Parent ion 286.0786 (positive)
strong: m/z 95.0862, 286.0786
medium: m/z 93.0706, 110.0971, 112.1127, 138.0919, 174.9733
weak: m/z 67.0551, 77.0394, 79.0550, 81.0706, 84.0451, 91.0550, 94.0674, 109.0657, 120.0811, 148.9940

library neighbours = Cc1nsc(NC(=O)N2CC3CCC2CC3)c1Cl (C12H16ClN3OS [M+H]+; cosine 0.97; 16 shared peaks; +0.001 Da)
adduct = [M+H]+
formula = C12H16ClN3OS
precursor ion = C12H17ClN3OS+
smiles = Cc1nsc(NC(=O)N2CC3CCCC2C3)c1Cl
instrument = Bruker timsTOF Pro 2
collision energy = 20/40/60 eV combined
